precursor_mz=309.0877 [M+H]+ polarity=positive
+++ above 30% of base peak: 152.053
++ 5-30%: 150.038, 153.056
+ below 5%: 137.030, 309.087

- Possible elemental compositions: C15H14F2N2OS (+3.0 ppm), C8H19Cl2FN4O3 (-4.5 ppm), C11H14F2N2O6 (-5.1 ppm), C17H12F4O (-6.5 ppm), C9H14ClF5N4 (-7.4 ppm); 63 CHNOPSFCl formulas within 10 ppm
- Which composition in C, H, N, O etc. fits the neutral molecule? C15H14F2N2OS
- Peak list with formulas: 152.053 C8H10NS+, 150.038 C8H8NS+
- Substructures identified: amide; benzene ring; thiazole; aryl fluoride
- Enter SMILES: Cc1csc(C(NC(=O)c2cccc(F)c2F)C2CC2)n1
- Structure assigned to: N-[cyclopropyl(4-methyl-1,3-thiazol-2-yl)methyl]-2,3-difluorobenzamide
- Which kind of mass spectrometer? Bruker timsTOF Pro 2
- Which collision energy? 20 eV
- CCS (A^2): 167.2
